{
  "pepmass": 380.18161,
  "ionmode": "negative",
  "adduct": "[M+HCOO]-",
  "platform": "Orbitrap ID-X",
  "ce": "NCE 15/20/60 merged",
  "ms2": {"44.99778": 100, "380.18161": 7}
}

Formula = C17H25N3O4
Smiles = O=C(NC1CCC(O)CC1)NC1CCN(C(=O)c2ccco2)CC1
